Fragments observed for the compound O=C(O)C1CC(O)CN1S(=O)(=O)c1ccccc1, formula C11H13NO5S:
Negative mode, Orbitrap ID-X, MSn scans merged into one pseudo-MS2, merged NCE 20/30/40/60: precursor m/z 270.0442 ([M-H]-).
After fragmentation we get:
mz = np.array([63.9623,93.0346,141.0014,198.0231,270.0440])
int = np.array([100,8,56,5,10])
